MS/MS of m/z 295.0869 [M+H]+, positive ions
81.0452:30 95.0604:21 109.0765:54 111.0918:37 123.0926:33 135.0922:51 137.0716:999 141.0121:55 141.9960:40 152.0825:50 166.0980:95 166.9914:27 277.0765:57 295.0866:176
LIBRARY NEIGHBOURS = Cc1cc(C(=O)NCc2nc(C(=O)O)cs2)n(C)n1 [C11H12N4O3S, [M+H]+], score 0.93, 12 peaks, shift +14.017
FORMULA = C12H14N4O3S
FRAGMENTS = 277.0765 C12H13N4O2S+, 166.0980 C8H12N3O+, 141.0121 C5H5N2OS+, 137.0716 C7H9N2O+, 109.0765 C6H9N2+
GROUPS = carboxylic acid, amide, pyrazole, thiazole
SMILES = CCc1cc(C(=O)NCc2nc(C(=O)O)cs2)n(C)n1
NAME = 2-{[(3-ethyl-1-methyl-1H-pyrazol-5-yl)formamido]methyl}-1,3-thiazole-4-carboxylic acid
INSTRUMENT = Bruker timsTOF Pro 2
COLLISION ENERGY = stepped 20/40/60 eV
CCS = 165.3
